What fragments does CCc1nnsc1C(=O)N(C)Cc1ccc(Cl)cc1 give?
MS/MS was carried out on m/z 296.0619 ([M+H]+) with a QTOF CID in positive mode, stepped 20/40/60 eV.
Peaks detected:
'125.0160','1000'  '296.0629','598'  '89.0394','96'  '239.0413','71'  '99.0005','56'
